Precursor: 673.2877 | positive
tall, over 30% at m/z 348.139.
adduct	[2M+Na]+
neutral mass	325.1489
formula	C17H21F2NO3
precursor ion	C34H42F4N2NaO6+
instrument	Bruker timsTOF Pro 2
collision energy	20/40/60 eV combined
ccs	241.6
